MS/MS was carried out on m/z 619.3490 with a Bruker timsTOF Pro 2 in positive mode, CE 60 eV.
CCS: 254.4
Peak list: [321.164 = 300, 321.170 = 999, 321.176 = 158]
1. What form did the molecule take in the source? [2M+Na]+
2. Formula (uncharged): C17H22N4O
